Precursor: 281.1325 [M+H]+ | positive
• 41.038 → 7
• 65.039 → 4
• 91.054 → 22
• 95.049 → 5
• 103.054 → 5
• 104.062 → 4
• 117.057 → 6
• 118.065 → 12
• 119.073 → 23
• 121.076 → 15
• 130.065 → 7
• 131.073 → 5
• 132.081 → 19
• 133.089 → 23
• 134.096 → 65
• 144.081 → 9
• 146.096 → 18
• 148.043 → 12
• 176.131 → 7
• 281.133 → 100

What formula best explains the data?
C14H20N2O2S
What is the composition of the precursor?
C14H21N2O2S+
Identify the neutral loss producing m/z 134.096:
C5H9NO2S
Substructure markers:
91.054 = benzyl/tropylium
Identify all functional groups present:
tertiary amine; sulfonamide; benzene ring; piperazine
Identify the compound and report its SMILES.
CN1CCN(S(=O)(=O)C2CC2)C(c2ccccc2)C1
Which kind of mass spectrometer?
Orbitrap ID-X, MSn scans merged into one pseudo-MS2
Which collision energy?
merged NCE 20/40/45/60
